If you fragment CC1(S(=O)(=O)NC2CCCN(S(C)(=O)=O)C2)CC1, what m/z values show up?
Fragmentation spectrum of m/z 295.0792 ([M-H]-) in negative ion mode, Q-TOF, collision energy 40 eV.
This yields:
64.9706=21 <HO2S->
75.9865=35 <CH2NOS->
78.9863=27 <CH3O2S->
79.9818=36 <H2NO2S->
119.0169=30 <C4H7O2S->
134.0281=151 <C4H8NO2S->
145.0443=64 <C5H9N2OS->
163.0546=791 <C5H11N2O2S->
177.0701=31 <C6H13N2O2S->
217.1019=1000 <C9H17N2O2S->
CCS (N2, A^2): 161.6
